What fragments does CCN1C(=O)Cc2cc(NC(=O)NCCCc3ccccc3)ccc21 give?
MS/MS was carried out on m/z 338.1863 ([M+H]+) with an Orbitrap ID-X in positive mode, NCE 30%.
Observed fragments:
| m/z | rel. int. | ion |
|---|---|---|
| 338.1857 | 311 | C20H24N3O2+ |
| 177.1020 | 674 | C10H13N2O+ |
| 175.0865 | 28 | C10H11N2O+ |
| 136.1118 | 999 | C9H14N+ |
| 119.0852 | 174 | C9H11+ |
| 91.0540 | 411 | C7H7+ |
